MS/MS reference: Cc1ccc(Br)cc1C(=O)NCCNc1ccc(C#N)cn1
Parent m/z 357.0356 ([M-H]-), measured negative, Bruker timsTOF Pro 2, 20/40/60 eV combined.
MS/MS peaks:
# MZ|Relative|label
78.919|18|Br-
91.030|18|C5H3N2-
118.041|100|C6H4N3-
187.063|7|C9H7N4O-
211.971|3|C8H7BrNO-
357.036|88|C16H14BrN4O-
